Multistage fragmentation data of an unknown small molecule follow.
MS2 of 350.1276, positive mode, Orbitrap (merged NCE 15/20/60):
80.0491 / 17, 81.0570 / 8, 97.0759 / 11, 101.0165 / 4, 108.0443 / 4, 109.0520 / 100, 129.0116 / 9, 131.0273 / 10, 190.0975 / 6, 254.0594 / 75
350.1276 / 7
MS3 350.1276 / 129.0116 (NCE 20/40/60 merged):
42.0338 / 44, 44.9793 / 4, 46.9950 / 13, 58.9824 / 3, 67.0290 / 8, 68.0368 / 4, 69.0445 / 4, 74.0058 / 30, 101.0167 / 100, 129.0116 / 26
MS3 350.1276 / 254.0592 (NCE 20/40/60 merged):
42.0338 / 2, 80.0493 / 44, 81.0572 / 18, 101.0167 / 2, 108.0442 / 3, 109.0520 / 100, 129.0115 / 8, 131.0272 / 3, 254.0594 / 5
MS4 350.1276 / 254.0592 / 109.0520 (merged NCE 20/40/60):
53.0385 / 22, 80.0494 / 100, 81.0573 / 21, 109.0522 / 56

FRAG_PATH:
C15H20N5O3S+, minus C11H15N3O2 gives C4H5N2OS+
C15H20N5O3S+, minus C5H8N2 gives C10H12N3O3S+, minus C4H5N2O2S gives C6H7NO+
adduct: [M+H]+
formula: C15H19N5O3S
smiles: Cc1cc(C)n(C(CNS(=O)(=O)c2cn(C)cn2)c2ccco2)n1
